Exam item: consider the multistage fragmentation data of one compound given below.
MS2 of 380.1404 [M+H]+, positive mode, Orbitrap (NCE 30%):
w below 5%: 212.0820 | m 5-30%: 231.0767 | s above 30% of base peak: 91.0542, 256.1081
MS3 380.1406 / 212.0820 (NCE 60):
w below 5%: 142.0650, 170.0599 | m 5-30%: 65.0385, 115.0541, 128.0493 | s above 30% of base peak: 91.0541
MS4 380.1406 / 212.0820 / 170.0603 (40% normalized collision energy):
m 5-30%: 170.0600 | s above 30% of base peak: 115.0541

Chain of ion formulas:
C21H19FN3O3+, minus C9H9FO2 gives C12H10N3O+, minus CH2N2 gives C11H8NO+
{"formula": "C21H18FN3O3", "smiles": "O=C(c1cnc(OCc2ccccc2)cn1)N1CCOc2cccc(F)c2C1"}
